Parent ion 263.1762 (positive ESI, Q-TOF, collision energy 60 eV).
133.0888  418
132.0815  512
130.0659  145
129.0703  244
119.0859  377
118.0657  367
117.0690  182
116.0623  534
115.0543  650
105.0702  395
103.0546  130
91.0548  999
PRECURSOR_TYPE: [M+H]+
Possible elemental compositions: C15H22N2O2 (+3.0 ppm), C14H27ClO2 (-3.9 ppm), C10H23ClN6 (+6.3 ppm), C12H26N2O2S (-9.8 ppm); 8 CHNOPSFCl formulas within 10 ppm
Give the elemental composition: C15H22N2O2
What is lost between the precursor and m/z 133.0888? C6H12NO2
Which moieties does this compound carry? urea; benzene ring; morpholine
Give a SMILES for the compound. CNC(=O)N1CC(c2cc(C)ccc2C)OCC1C
